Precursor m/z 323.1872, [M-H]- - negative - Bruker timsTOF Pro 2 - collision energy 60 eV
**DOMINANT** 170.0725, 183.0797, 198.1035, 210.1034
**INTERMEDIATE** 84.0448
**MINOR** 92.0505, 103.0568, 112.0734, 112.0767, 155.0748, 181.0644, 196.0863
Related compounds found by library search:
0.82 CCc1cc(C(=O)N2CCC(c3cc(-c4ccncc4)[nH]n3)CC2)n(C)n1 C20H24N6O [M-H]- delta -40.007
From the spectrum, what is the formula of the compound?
C19H24N4O
Major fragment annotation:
210.1034 C13H12N3-; 198.1035 C12H12N3-; 170.0725 C10H8N3-; 112.0767 C6H10NO-; 84.0448 C4H6NO-
Compound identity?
4-{3-[1-(1-methylcyclobutanecarbonyl)piperidin-4-yl]-1H-pyrazol-5-yl}pyridine
Proposed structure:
CC1(C(=O)N2CCC(c3cc(-c4ccncc4)[nH]n3)CC2)CCC1
